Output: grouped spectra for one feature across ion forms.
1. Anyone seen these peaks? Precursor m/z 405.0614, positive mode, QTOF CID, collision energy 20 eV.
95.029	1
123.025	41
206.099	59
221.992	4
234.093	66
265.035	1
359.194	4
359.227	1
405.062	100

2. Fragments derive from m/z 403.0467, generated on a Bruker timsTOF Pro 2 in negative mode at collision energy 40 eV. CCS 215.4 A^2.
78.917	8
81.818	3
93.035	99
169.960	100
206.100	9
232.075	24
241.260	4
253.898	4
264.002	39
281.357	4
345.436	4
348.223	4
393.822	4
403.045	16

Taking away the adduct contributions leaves 404.0541 from 405.0614 as [M+H]+, 404.0540 from 403.0467 as [M-H]-.
{"formula": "C19H18BrFN2O2", "fragments": "from the [M-H]- precursor, 264.002 C12H11BrNO-, 206.100 C12H13FNO-, 169.960 C6H5BrN-, 78.917 Br-", "smiles": "O=C(Nc1ccc(Br)cc1)C1CCN(C(=O)c2ccc(F)cc2)CC1"}
